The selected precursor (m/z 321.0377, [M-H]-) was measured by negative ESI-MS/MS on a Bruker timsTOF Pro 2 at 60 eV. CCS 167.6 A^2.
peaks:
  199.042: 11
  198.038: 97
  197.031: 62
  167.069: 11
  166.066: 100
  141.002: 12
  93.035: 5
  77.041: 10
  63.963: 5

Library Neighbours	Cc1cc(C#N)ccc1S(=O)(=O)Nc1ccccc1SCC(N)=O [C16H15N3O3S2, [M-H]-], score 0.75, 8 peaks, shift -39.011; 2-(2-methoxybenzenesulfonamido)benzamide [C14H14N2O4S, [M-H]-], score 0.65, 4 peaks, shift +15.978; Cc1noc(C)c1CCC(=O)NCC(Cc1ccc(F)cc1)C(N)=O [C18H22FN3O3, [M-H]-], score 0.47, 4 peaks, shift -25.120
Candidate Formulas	C14H14N2O3S2 (+1.2 ppm), C11H12F2N2O5S (+4.6 ppm), C8H17Cl2FN4O2S (+5.1 ppm); 96 CHNOPSFCl formulas within 10 ppm
Formula	C14H14N2O3S2
Fragments	141.002 C6H5O2S-, 77.041 C6H5-, 63.963 O2S-
Groups	amide, aniline nitrogen, sulfonamide, thioether, benzene ring
Smiles	NC(=O)CSc1ccccc1NS(=O)(=O)c1ccccc1
